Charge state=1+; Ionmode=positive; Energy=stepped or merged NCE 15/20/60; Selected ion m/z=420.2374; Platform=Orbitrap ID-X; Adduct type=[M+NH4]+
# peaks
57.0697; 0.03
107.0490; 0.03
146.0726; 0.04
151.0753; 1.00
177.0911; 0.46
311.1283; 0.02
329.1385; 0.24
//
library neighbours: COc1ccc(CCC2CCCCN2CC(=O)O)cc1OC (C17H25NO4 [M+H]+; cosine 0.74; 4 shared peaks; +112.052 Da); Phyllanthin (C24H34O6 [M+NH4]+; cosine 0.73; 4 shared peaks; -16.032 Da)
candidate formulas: C15H34N2O8S (0.0 ppm), C23H30O6 (-1.7 ppm), C20H22N10 (+1.7 ppm); 48 CHNOPSFCl formulas within 5 ppm
formula: C23H30O6
fragments: 329.1385 C19H21O5+; 177.0911 C11H13O2+; 151.0753 C9H11O2+
smiles: COc1ccc(CCC(O)c2cccc(OCC(=O)OC(C)(C)C)c2)cc1OC
